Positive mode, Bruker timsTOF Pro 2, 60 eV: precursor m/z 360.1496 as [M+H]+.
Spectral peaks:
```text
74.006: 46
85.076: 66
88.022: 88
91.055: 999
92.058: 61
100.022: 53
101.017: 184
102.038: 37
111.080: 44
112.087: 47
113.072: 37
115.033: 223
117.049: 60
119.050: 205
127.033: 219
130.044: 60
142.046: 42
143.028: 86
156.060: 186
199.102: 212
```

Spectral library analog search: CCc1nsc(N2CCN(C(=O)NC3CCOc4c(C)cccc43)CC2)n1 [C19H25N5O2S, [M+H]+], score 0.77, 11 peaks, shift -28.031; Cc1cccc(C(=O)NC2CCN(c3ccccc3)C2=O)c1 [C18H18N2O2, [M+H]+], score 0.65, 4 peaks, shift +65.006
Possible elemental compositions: C12H24F2N3O5P (+0.4 ppm), C17H21N5O2S (+2.0 ppm), C18H22N3O3P (+6.8 ppm), C16H26Cl2F3N (+8.0 ppm), C13H25Cl2F2N5 (-8.9 ppm); 71 CHNOPSFCl formulas within 10 ppm
Elemental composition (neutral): C17H21N5O2S
Which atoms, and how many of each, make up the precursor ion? C17H22N5O2S+
Assign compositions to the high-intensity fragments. 199.102 C8H15N4S+, 127.033 C5H7N2S+, 119.050 C8H7O+, 115.033 C4H7N2S+, 91.055 C7H7+
Which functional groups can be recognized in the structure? urea, benzene ring, piperazine
In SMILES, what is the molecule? n1sc(N2CCN(C(=O)NC3COc4ccccc43)CC2)nc1CC
